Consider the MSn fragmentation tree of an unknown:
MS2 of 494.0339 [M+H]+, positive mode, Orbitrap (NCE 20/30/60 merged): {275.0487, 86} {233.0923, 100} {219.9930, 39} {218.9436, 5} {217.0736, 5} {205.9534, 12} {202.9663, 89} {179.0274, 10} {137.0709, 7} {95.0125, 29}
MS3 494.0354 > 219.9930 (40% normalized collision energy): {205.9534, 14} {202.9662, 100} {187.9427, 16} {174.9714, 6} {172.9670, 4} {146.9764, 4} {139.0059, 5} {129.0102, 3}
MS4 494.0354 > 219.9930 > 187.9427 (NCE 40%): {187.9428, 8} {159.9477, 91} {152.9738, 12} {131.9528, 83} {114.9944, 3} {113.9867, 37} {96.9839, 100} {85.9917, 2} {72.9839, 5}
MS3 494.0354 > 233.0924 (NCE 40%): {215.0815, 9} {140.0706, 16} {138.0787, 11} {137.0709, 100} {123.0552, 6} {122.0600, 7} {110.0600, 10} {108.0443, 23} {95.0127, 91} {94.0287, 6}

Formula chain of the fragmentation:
C21H18Cl2N3O5S+ -(C13H10N2O3S)-> C8H8Cl2NO2+ -(CH6N)-> C7H2Cl2O2+
C21H18Cl2N3O5S+ -(C9H5Cl2NO2S)-> C12H13N2O3+
formula	C21H17Cl2N3O5S
smiles	S=C(NC(=O)c1cc(Cl)cc(Cl)c1OC)Nc1cc(NC(=O)c2ccco2)ccc1OC
name	N-[3-({[(3,5-dichloro-2-methoxybenzoyl)amino]carbothioyl}amino)-4-methoxyphenyl]-2-furamide
